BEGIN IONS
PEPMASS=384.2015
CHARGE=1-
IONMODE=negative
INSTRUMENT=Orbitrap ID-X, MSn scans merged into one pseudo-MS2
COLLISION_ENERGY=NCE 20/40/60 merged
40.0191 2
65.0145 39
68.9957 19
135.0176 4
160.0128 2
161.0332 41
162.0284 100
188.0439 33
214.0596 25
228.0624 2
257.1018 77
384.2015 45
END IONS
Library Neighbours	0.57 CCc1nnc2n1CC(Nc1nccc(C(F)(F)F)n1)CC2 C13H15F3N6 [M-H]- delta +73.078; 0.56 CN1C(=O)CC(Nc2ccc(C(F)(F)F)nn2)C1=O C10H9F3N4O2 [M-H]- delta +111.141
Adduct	[M-H]-
Neutral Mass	385.2089
Formula	C18H26F3N5O
Groups	amide, tertiary amine, piperidine, pyrimidine, trifluoromethyl
Smiles	O=C(CN1CCC(Nc2cc(C(F)(F)F)ncn2)CC1)N1CCCCCC1
